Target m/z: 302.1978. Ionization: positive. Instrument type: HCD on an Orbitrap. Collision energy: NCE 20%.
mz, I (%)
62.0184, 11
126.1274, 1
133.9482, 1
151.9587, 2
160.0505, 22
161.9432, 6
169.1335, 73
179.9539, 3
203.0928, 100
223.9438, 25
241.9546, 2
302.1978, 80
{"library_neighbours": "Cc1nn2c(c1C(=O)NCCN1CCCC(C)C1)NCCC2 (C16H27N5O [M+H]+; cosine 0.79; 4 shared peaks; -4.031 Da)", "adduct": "[M+H]+", "neutral_mass": "301.1903", "candidate_formulas": "C16H23N5O (+0.9 ppm), C16H31NS2 (+2.4 ppm), C13H24FN5O2 (-2.9 ppm); 5 CHNOPSFCl formulas within 5 ppm", "formula": "C16H23N5O", "rdbe": "8", "smiles": "C(=O)(NCCN1CCCC(C)C1)c1c(N)nn2ccccc12"}
